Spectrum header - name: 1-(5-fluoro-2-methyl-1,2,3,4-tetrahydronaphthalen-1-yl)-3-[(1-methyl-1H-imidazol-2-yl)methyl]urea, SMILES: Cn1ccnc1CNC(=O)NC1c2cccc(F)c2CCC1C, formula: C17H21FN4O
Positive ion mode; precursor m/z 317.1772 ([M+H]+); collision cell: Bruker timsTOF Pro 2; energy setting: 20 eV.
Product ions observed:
strong (>30%): 112.087 [C5H10N3+] 138.067 [C6H8N3O+] 95.061 [C5H7N2+]
medium (5-30%): 317.178 [C17H22FN4O+] 163.092 [C11H12F+] 155.093 [C6H11N4O+]
